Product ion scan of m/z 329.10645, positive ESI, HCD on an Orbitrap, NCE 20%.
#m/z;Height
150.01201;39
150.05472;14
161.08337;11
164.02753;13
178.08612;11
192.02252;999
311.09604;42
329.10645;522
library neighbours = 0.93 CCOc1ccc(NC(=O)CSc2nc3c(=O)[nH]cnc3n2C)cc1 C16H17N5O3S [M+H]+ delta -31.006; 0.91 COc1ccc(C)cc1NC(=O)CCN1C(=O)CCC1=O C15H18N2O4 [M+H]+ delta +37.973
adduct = [M+H]+
formula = C16H16N4O2S
fragments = 311.09604 C16H15N4OS+; 192.02252 C8H6N3OS+; 150.01201 C6H4N3S+
neutral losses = H2O (water) to 311.09604
smiles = O(CC)c1ccc(NC(=O)CSc2nnc3ccccn23)cc1
